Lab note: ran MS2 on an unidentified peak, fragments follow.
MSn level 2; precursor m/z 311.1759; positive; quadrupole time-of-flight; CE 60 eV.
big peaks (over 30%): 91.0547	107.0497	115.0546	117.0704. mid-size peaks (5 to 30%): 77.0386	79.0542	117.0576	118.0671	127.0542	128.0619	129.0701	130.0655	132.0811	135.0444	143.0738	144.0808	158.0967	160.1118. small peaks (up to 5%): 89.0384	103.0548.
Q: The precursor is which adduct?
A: [M+H]+
Q: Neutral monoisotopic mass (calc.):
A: 310.1681
Q: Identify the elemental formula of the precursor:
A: C19H23N2O2+
Q: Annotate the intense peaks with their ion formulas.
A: 144.0808 C10H10N+, 135.0444 C8H7O2+, 128.0619 C10H8+, 117.0704 C9H9+, 115.0546 C9H7+, 107.0497 C7H7O+, 91.0547 C7H7+, 77.0386 C6H5+
Q: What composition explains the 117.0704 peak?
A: C9H9+
Q: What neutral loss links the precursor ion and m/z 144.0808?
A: C9H13NO2
Q: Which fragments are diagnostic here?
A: 91.0547 = benzyl/tropylium; 77.0386 = phenyl
Q: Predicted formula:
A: C19H22N2O2
Q: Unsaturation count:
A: 10
Q: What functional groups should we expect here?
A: carboxylic acid; secondary amine; tertiary amine; benzene ring; pyrrolidine
Q: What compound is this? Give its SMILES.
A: CN1CCC(NCc2ccc(C(=O)O)cc2)C1c1ccccc1
